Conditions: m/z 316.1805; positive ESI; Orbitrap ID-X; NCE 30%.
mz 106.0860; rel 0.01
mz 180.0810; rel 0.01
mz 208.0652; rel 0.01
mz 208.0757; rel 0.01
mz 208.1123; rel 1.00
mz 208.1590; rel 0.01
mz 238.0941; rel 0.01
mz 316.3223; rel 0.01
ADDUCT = [M+H]+
FORMULA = C21H21N3
NAME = cmp-5
SMILES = CCn1c2ccccc2c2cc(CNCc3ccccn3)ccc21
